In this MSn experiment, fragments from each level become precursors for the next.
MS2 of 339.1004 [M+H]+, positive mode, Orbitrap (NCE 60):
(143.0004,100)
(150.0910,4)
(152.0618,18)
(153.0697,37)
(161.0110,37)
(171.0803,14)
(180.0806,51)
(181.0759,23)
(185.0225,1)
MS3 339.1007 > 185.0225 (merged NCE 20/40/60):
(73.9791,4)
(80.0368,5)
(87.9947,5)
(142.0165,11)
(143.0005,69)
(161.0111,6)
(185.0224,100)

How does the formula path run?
C18H16ClN4O+ -(C12H10)-> C6H6ClN4O+
Candidate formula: C18H15ClN4O
Elucidated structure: Cn1cc(Cl)c(C(=O)NN=Cc2ccc3c4c(cccc24)CC3)n1
